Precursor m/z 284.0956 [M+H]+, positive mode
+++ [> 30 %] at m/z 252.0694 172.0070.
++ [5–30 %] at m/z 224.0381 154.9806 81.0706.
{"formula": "C13H17NO4S", "fragments": "252.0694 C12H14NO3S+; 224.0381 C10H10NO3S+; 172.0070 C6H6NO3S+; 154.9806 C6H3O3S+; 81.0706 C6H9+", "neutral_losses": "CH4O (methanol) to 252.0694", "groups": "carboxylic acid; amide; methoxy; thiophene", "smiles": "COCCC1(NC(=O)c2ccc(C(=O)O)s2)CCC1", "instrument": "Bruker timsTOF Pro 2", "collision_energy": "20 eV", "ccs": "164.1"}
